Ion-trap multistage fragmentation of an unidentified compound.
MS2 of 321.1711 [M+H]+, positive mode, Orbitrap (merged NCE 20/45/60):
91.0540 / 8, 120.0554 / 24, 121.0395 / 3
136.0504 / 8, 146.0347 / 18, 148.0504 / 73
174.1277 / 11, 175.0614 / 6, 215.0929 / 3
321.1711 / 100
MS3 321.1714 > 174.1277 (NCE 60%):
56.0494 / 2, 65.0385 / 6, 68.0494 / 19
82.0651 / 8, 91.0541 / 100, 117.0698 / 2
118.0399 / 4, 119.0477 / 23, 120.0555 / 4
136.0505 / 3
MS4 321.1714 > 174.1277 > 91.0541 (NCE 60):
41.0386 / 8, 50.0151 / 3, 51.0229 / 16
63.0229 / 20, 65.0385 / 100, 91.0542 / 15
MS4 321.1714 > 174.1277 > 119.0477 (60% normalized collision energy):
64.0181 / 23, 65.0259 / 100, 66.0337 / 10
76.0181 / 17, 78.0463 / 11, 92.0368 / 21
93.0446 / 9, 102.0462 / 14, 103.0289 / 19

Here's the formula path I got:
C19H21N4O+ -(C7H5N3O)-> C12H16N+ -(C5H9N)-> C7H7+
Question: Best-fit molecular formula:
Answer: C19H20N4O
Question: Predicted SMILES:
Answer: CC1CN(C(=O)c2cnc3nc[nH]c3c2)CCC1c1ccccc1
